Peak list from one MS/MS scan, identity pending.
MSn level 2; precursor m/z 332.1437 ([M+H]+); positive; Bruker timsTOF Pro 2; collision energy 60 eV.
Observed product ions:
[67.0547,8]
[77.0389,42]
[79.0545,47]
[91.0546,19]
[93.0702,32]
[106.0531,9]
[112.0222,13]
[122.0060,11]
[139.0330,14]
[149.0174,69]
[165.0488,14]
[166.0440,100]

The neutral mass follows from [M+H]+ as 332.1437 - 1.0073 = 331.1364 Da.
Q: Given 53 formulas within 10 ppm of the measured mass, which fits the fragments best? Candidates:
C10H21N9S2 +0.9 ppm, 100%
C17H21N3O2S +2.9 ppm, 100%
C12H22ClN7S +5.5 ppm, 100%
Fragment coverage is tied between C17H21N3O2S and C10H21N9S2; the assignment is C17H21N3O2S (+2.9 ppm, RDBE 9).
Assigned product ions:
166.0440 C7H8N3S+, loss of C10H14O2
149.0174 C7H5N2S+, loss of C10H17NO2
93.0702 C7H9+, loss of C10H13N3O2S
79.0545 C6H7+, loss of C11H15N3O2S
77.0389 C6H5+, loss of C11H17N3O2S
The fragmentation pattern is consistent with Cc1csc2ncnc(NC3CC4(CCC(C(=O)O)CC4)C3)c12, formula C17H21N3O2S.
